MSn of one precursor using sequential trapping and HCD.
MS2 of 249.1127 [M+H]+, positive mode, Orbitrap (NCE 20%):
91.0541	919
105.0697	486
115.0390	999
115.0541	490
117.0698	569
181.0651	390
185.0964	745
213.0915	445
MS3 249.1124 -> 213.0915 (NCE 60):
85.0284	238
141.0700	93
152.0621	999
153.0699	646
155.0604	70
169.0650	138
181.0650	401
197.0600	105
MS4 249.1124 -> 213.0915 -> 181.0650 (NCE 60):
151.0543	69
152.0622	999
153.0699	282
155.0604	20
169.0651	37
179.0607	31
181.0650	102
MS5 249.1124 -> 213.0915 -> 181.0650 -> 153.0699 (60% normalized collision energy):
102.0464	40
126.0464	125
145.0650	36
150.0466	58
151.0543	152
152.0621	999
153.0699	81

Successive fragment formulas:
C14H17O4+ -(H4O2)-> C14H13O2+ -(CH4O)-> C13H9O+ -(CO)-> C12H9+
What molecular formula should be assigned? C14H16O4. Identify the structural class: Kavalactones. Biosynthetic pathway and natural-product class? Shikimates and Phenylpropanoids / Styrylpyrones. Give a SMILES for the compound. COC1=CC(=O)OC(CCc2ccccc2)C1O. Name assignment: (+)-Dihydrokawain-5-ol. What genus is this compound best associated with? Piper.
